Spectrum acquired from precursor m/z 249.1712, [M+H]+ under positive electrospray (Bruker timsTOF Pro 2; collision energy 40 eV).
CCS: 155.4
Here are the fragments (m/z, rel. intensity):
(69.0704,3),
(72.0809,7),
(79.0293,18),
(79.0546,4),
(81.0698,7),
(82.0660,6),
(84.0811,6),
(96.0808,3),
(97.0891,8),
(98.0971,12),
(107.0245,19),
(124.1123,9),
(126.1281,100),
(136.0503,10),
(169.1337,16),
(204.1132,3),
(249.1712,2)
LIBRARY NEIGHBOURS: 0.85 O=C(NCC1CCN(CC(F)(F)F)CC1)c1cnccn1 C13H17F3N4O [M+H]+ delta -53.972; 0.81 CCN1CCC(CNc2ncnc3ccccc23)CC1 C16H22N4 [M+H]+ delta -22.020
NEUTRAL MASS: 248.1637
CANDIDATE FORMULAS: C13H20N4O (+0.9 ppm), C13H28S2 (+2.7 ppm), C10H21FN4O2 (-3.7 ppm), C11H25N2O2P (-5.8 ppm), C12H24O5 (+6.2 ppm); 6 CHNOPSFCl formulas within 10 ppm
FORMULA: C13H20N4O
FRAGMENTS: 169.1337 C9H17N2O+, 126.1281 C8H16N+, 107.0245 C5H3N2O+, 98.0971 C6H12N+, 79.0293 C4H3N2+
DIAGNOSTIC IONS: 84.0811 = tetrahydropyridinium (piperidine type)
SMILES: CCN1CCC(CNC(=O)c2cnccn2)CC1
